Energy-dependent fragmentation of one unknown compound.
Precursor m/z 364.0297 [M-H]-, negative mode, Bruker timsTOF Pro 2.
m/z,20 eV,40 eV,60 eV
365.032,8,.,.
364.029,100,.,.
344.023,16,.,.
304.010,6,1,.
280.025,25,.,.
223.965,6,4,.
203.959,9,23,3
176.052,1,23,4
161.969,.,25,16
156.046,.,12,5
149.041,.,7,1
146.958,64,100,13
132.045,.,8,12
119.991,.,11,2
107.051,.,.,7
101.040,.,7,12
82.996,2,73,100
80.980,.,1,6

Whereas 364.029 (C14H13F3NO3S2-) is the most intense fragment under gentle conditions, 82.996 (C4H3S-) prevails under harsh ones.
formula: C14H14F3NO3S2
smiles: Cc1ccc(CNS(=O)(=O)c2ccsc2)c(OCC(F)(F)F)c1
